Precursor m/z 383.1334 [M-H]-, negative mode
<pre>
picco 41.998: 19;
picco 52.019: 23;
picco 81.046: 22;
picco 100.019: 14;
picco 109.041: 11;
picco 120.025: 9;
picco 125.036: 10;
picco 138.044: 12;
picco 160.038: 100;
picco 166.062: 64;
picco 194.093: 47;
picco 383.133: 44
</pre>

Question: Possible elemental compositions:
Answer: C17H19F3N4O3 (-0.6 ppm), C14H26ClFN4O3S (+2.2 ppm), C10H19F3N10OS (-2.4 ppm), C12H22F2N6O4S (+4.0 ppm), C15H24F3N2O4P (-5.0 ppm); 63 CHNOPSFCl formulas within 5 ppm
Question: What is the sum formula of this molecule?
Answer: C17H19F3N4O3
Question: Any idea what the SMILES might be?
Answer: N1(CC(=O)Nc2ccccc2C(F)(F)F)CCC2(CC1)NC(=O)N(C)C2=O
Question: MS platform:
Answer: Orbitrap ID-X, MSn scans merged into one pseudo-MS2
Question: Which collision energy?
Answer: stepped or merged NCE 20/40/45/60
